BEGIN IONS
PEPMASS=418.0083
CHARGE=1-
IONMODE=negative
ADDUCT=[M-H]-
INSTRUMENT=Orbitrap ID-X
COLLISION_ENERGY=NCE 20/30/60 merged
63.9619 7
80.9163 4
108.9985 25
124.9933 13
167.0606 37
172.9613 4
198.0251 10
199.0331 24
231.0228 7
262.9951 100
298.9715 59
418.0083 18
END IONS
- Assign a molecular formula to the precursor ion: C18H13ClN3O3S2-
- From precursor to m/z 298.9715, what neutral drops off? C7H5NO
- Molecular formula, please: C18H14ClN3O3S2
- Total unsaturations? 13
- Structure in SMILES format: O=C(Nc1ccccc1)NS(=O)(=O)c1cnccc1Sc1ccccc1Cl
